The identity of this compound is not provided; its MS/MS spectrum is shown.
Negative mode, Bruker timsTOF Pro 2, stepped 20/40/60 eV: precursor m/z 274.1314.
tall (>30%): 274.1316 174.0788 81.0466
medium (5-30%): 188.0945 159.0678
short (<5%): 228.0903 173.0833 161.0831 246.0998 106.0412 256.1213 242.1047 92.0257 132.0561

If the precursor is [M-H]-, then M = 274.1314 + 1.0073 = 275.1387 Da.
11 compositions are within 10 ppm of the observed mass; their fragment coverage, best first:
C13H17N5O2 +1.6 ppm, 100%
C11H22N3O3P -4.4 ppm, 99%
C12H22ClN3O2 -5.0 ppm, 95%
C12H21NO6 +6.5 ppm, 75%
Coverage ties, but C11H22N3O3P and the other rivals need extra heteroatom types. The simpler C13H17N5O2 is right (+1.6 ppm; RDBE 8).
Subformula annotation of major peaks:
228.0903 C11H10N5O-, loss of C2H6O
188.0945 C9H10N5-, loss of C4H6O2
174.0788 C8H8N5-, loss of C5H8O2
159.0678 C8H7N4-, loss of C5H9NO2
81.0466 C4H5N2-, loss of C9H11N3O2
Pieces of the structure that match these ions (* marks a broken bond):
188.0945 *CNc1cncc(-n2ccnc2C)n1
174.0788 *Nc1cncc(-n2ccnc2C)n1
159.0678 *c1cncc(-n2ccnc2C)n1
81.0466 *n1ccnc1C
In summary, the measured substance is c1(NCC2(O)CCOC2)cncc(-n2ccnc2C)n1, of composition C13H17N5O2.
